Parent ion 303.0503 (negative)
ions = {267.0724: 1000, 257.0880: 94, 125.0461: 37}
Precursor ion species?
[M+Cl]-
Elemental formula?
C10H12N4O5
Formula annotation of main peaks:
267.0724 C10H11N4O5-
Losses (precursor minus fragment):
ClH (hydrogen chloride) to 267.0724
Structure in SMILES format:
OCC1OC(n2ncc3c(O)ncnc32)C(O)C1O
Which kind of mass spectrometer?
Orbitrap ID-X
CE:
NCE 15%
